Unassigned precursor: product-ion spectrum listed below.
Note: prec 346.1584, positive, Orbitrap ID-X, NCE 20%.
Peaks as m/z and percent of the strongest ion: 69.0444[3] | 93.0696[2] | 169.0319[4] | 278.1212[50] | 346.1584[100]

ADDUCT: [M+H]+
NEUTRAL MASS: 345.1511
FORMULA: C18H23N3O2S
SMILES: Cc1ccc(S(=O)(=O)N2C3CCC2CC(n2ccnc2)C3)c(C)c1
